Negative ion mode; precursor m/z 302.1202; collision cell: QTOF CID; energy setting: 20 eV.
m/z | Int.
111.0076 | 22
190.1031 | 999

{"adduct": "[M-H]-", "neutral_mass": "303.1271", "formula": "C17H18FNO3", "fragments": "190.1031 C12H13FN-", "smiles": "O=C(O)C1CC1C(=O)N1CC2(CCCC2)c2c(F)cccc21"}
